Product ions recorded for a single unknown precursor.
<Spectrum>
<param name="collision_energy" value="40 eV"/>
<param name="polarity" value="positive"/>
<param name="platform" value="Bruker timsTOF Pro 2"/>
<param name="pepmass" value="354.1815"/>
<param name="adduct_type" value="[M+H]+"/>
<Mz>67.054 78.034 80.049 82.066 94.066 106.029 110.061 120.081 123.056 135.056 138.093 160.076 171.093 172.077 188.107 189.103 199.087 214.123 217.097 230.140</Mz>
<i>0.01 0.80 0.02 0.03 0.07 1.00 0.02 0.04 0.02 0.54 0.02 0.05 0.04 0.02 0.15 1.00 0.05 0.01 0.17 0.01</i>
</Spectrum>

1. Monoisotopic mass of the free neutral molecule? 353.1739
2. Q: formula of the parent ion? C20H24N3O3+
3. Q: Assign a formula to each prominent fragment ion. 217.097 C12H13N2O2+; 189.103 C11H13N2O+; 135.056 C7H7N2O+; 106.029 C6H4NO+; 78.034 C5H4N+
4. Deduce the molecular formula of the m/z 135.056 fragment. C7H7N2O+
5. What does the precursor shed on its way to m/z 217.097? C8H11NO
6. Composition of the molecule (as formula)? C20H23N3O3
7. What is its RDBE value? 11
8. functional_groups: amide, alcohol, benzene ring, pyridine, piperidine
9. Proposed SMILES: O=C(Nc1ccc(CCO)cc1)C1CCN(C(=O)c2ccccn2)CC1
